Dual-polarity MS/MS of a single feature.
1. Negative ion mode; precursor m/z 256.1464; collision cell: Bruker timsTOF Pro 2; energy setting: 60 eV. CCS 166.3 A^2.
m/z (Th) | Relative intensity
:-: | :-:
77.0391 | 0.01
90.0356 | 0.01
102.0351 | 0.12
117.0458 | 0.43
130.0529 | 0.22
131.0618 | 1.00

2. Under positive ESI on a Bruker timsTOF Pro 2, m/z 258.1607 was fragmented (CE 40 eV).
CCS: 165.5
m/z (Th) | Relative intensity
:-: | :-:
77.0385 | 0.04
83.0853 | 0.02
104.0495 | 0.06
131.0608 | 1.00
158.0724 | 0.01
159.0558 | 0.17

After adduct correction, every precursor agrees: 257.1537 from 256.1464 as [M-H]-; 257.1534 from 258.1607 as [M+H]+.
Elemental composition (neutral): C15H19N3O. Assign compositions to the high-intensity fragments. from the [M+H]+ precursor, 159.0558 C9H7N2O+; 131.0608 C8H7N2+; 77.0385 C6H5+. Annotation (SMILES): O=C(Cc1n[nH]c2ccccc12)NC1CCCCC1.
